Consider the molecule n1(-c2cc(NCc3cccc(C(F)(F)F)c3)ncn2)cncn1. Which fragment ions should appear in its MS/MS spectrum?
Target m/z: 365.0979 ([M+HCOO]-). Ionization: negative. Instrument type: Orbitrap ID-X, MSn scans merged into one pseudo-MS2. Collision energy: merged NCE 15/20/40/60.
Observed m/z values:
**W (below 5%)** 64.0065,65.0143,92.0253,105.0331,133.0392
**M (5-30%)** 119.0362,145.0268,146.0470,159.0421,292.0811
**S (above 30% of base peak)** 68.0252,319.0922
